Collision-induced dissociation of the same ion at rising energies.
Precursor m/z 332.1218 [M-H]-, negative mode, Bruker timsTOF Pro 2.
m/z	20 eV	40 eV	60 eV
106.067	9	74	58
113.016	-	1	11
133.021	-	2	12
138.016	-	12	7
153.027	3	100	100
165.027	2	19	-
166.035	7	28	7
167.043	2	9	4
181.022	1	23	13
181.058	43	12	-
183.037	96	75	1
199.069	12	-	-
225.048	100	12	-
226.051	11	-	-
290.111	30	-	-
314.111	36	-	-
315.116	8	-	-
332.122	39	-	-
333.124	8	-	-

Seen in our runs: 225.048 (C10H7F2N2O2-) tops the low-energy scan, 153.027 (C7H3F2N2-) tops the high-energy scan.
1. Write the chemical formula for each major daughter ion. 314.111 C17H14F2N3O-; 290.111 C15H14F2N3O-; 225.048 C10H7F2N2O2-; 199.069 C9H9F2N2O-; 183.037 C8H5F2N2O-; 181.058 C9H7F2N2-; 181.022 C8H3F2N2O-; 166.035 C8H4F2N2-
2. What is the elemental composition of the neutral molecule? C17H17F2N3O2
3. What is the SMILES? CC(=O)Nc1cc(F)c(F)cc1NCC(=O)Nc1ccc(C)cc1
